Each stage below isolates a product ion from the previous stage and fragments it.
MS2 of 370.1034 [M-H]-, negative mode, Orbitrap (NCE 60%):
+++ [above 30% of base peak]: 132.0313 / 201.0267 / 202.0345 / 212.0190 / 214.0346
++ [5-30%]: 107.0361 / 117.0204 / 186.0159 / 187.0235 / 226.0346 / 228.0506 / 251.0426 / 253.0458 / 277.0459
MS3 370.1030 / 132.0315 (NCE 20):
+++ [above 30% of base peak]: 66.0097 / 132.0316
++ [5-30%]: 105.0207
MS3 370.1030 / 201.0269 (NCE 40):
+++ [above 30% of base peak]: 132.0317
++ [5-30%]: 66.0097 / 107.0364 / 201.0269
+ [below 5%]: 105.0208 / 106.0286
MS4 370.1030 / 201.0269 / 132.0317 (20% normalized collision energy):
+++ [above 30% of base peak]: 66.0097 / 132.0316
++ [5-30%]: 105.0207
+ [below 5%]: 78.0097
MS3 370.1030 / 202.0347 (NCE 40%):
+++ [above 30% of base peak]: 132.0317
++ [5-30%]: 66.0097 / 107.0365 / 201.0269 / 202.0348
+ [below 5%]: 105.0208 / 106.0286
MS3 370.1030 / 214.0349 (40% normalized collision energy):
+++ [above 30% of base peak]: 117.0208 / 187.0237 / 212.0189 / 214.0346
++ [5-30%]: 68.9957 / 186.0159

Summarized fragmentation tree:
C17H11F3N7-, minus C12H9F3N2 gives C5H2N5-
C17H11F3N7-, minus C11H8N2 gives C6H3F3N5-
C17H11F3N7-, minus C10H8N2 gives C7H3F3N5-
Formula: C17H12F3N7
Smiles: C1c2cnn(-c3ccccc3)c2CN1c1nc(C(F)(F)F)nc2nc[nH]c12
